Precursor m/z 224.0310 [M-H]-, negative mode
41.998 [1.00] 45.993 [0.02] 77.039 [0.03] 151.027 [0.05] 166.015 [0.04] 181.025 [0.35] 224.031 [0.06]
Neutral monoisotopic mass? 225.0386
Formulas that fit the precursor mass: C8H7N3O5 (-1.3 ppm), C11H12ClNS (+1.7 ppm), C7H13FNO2PS (-2.6 ppm), C8H13ClFNOS (-3.4 ppm), C9H8FN3OS (+4.7 ppm); 7 CHNOPSFCl formulas within 5 ppm
Molecular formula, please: C8H7N3O5
Formula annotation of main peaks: 181.025 C7H5N2O4-, 166.015 C7H4NO4-, 151.027 C7H5NO3-, 41.998 CNO-
Neutral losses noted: CHNO (isocyanic acid) to 181.025
Structural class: Benzene and substituted derivatives / Toluenes
Identify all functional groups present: amide; nitro; benzene ring
Elucidated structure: Cc1c(C(N)=O)cc([N+](=O)[O-])cc1[N+](=O)[O-]
Which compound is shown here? dinitolmide
Which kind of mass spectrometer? Orbitrap ID-X
Collision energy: NCE 20%
